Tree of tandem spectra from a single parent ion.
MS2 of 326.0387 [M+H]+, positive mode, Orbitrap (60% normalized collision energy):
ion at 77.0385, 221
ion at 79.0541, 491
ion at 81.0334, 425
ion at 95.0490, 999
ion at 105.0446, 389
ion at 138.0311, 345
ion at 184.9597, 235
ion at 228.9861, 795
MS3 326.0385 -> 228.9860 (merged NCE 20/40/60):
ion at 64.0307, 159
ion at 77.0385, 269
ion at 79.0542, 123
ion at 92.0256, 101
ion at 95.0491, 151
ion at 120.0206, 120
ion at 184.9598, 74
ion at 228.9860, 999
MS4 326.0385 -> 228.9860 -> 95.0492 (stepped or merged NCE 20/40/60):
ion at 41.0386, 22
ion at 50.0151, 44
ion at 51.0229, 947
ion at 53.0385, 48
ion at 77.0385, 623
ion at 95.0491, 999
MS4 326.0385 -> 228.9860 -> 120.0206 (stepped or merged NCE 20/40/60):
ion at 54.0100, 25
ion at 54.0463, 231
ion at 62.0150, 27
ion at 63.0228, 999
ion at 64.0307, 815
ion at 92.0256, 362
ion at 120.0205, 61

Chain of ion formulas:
C14H17BrNO3+ -(C5H7NO)-> C9H10BrO2+ -(C3H3BrO)-> C6H7O+
{"formula": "C14H16BrNO3", "smiles": "COc1cc(CNCc2ccco2)cc(Br)c1OC", "name": "1-(3-bromo-4,5-dimethoxyphenyl)-N-(furan-2-ylmethyl)methanamine"}
